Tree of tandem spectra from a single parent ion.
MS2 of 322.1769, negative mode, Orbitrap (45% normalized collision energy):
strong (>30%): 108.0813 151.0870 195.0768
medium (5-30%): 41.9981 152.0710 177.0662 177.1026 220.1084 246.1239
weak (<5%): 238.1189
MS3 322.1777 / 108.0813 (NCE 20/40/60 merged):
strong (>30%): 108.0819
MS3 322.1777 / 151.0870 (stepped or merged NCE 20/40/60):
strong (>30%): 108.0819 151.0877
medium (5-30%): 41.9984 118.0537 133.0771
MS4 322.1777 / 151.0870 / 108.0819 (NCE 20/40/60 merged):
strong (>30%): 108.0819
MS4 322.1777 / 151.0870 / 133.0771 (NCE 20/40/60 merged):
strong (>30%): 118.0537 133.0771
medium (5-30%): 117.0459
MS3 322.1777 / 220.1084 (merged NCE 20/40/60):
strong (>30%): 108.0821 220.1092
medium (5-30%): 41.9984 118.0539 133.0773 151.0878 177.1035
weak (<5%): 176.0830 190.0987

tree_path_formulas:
C16H24N3O4-, minus C9H14N2O4 gives C7H10N-
C16H24N3O4-, minus C8H13NO3 gives C8H11N2O-, minus CHNO gives C7H10N-
C16H24N3O4-, minus C8H13NO3 gives C8H11N2O-, minus H2O gives C8H9N2-
C16H24N3O4-, minus C5H10O2 gives C11H14N3O2-
Selected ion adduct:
[M-H]-
Provide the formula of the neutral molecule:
C16H25N3O4
Propose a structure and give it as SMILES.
O=C(c1[nH]c(C)c(C(N)=O)c1CC)N1CCOCC1CCOC
